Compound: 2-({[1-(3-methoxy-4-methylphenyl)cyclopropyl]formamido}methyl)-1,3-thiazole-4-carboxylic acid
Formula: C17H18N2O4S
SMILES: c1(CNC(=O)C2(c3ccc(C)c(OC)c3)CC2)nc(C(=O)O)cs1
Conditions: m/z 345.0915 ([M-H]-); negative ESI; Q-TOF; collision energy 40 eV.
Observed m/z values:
Intense: m/z 245.0520, 232.0810, 260.0753, 71.9914, 111.0015 [C4H3N2S-], 232.0442, 230.0284
Moderate: m/z 112.0099 [C4H4N2S-], 70.9829, 113.0180 [C4H5N2S-], 218.0523, 216.0486, 124.0104 [C5H4N2S-], 244.0432, 217.0202, 286.0794 [C15H14N2O2S-], 217.0582, 204.0483, 233.0747
Faint: m/z 138.9962
CCS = 183.9
